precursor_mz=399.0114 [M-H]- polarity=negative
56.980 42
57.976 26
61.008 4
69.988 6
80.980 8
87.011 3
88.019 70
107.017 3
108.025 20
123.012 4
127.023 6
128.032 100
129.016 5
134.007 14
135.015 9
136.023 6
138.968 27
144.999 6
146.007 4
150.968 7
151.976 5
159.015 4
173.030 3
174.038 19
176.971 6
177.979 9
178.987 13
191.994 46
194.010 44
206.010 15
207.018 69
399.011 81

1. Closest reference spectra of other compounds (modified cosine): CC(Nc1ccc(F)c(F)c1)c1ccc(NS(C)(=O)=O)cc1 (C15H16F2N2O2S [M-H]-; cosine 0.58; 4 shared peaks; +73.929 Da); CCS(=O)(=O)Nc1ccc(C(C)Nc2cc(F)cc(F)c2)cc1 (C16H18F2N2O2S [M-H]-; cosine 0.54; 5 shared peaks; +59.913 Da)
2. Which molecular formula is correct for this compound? C16H14F2N2O2S3
3. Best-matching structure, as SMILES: CCc1nc(-c2cc(S(=O)(=O)Nc3ccc(F)cc3F)c(C)s2)cs1
4. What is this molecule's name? N-(2,4-difluorophenyl)-5-(2-ethyl-1,3-thiazol-4-yl)-2-methylthiophene-3-sulfonamide
5. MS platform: Orbitrap ID-X, MSn scans merged into one pseudo-MS2
6. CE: NCE 20/40/45/60 merged
